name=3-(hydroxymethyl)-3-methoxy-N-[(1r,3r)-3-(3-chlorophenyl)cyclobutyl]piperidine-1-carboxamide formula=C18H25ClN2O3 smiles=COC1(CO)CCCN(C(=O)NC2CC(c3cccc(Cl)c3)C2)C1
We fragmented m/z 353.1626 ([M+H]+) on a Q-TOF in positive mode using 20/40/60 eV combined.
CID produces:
S [30-100%]:
96.0817 / 114.0922 / 146.1179 / 321.1361 / 353.1625
M [5-30%]:
80.0500 / 81.0583 / 82.0657 / 84.0815 / 94.0658 / 129.0706 / 130.0792 / 140.0719 / 142.0861 / 165.0469
W [0-5%]:
172.0971
CCS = 191.5
